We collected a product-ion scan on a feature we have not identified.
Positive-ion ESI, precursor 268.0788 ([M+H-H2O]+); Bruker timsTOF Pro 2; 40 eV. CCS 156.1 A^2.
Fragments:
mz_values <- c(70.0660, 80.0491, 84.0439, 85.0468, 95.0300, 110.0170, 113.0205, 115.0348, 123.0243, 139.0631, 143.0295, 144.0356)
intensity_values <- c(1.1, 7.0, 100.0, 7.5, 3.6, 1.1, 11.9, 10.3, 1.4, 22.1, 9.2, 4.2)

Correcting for [M+H-H2O]+, the parent compound comes out at 268.0788 + 17.0033 = 285.0821 Da.
formula_candidates=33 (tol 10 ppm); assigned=C13H13F2NO4; error=+2.9 ppm; rdbe=7
Observed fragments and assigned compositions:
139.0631 C7H9NO2+, loss of C6H3F2O
115.0348 C6H5F2+, loss of C7H7NO3
113.0205 C6H3F2+, loss of C7H9NO3
84.0439 C4H6NO+, loss of C9H6F2O2
80.0491 C5H6N+, loss of C8H6F2O3
With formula C13H13F2NO4, the structure that explains the spectrum is O=C(COc1ccc(F)cc1F)NC1CC(C(=O)O)C1.
